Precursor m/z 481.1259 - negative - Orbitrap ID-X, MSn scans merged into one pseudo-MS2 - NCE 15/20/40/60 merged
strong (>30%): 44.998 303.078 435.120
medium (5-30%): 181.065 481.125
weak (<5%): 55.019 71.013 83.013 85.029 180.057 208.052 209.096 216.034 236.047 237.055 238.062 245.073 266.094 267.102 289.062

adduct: [M+HCOO]-
formula: C22H25ClO7
name: Ertugliflozin
smiles: CCOc1ccc(Cc2cc(C34OCC(CO)(O3)C(O)C(O)C4O)ccc2Cl)cc1
